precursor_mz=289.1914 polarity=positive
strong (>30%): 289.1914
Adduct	[M+H]+
Neutral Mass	288.1838
Candidate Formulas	C17H24N2O2 (+1.2 ppm), C14H25FN2O3 (-2.8 ppm), C12H25ClN6 (+4.2 ppm); 6 CHNOPSFCl formulas within 5 ppm
Formula	C17H24N2O2
Instrument	Orbitrap ID-X
Collision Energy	NCE 20
